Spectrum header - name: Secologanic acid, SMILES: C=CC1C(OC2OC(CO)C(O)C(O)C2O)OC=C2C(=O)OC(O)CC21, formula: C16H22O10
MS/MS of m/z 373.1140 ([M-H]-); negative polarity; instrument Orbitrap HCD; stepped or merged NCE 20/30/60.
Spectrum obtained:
Product m/z	Int.	label
59.0132	100	C2H3O2-
69.0339	30	C4H5O-
71.0132	34	C3H3O2-
89.0237	42	C3H5O3-
97.0288	50	C5H5O2-
149.0599	37	C9H9O2-
193.0496	74	C10H9O4-
373.1130	41	C16H21O10-
